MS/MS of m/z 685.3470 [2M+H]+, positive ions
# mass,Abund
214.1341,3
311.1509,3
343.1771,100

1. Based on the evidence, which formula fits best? C18H22N4O3
2. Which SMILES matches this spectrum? COC(=O)NCCC(=O)Nc1ccc(-c2ncc3n2CCCC3)cc1
3. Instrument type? Bruker timsTOF Pro 2
4. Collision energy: stepped 20/40/60 eV
5. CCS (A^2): 258.6
